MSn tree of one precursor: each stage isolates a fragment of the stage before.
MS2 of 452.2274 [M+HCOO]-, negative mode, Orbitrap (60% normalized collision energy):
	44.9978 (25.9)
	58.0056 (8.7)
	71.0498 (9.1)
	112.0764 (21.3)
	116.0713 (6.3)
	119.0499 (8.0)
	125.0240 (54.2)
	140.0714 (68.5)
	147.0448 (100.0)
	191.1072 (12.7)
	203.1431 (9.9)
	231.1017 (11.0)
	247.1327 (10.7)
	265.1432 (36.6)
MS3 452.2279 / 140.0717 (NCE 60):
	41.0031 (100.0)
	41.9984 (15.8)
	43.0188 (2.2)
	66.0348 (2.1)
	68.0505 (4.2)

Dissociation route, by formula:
C23H34NO8-, minus C16H24O6 gives C7H10NO2-
- Write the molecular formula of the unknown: C22H33NO6
- Which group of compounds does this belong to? Organoheterocyclic compounds / Naphthofurans
- Which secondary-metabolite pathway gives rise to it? Terpenoids; Sesquiterpenoids
- Output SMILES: CC(=O)NC(C(=O)OC1CCC(C)(C)C2CC=C3C(=O)OCC3(O)C12C)C(C)C
- Name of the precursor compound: Berkedrimane B
